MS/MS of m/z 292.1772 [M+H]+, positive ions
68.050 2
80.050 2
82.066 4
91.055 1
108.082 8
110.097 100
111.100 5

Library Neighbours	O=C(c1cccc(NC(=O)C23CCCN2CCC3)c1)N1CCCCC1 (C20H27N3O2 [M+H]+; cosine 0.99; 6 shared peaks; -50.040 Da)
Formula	C14H21N5O2
Fragments	110.097 C7H12N+, 108.082 C7H10N+, 82.066 C5H8N+
Smiles	CNC(=O)Cn1cc(NC(=O)C23CCCN2CCC3)cn1
Instrument	Bruker timsTOF Pro 2
Collision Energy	60 eV
Ccs	167.6
